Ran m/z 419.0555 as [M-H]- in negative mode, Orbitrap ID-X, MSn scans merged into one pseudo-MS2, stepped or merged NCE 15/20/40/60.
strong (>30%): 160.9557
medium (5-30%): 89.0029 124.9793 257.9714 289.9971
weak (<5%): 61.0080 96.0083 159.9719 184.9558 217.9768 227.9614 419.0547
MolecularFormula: C20H18Cl2N2O4. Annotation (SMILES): COC(=O)C(Cc1c[nH]c2ccccc12)NC(=O)COc1ccc(Cl)cc1Cl.
